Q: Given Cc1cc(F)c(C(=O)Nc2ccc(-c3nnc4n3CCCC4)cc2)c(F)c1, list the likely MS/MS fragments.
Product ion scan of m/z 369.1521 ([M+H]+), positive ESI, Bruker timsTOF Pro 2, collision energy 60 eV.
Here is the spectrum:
120.045:301 127.036:85 145.040:37 154.047:35 155.031:999 172.077:45 173.083:28 174.066:40 175.074:119 187.110:58 188.118:33 214.122:88 216.114:54 273.084:123 328.113:57 369.152:29
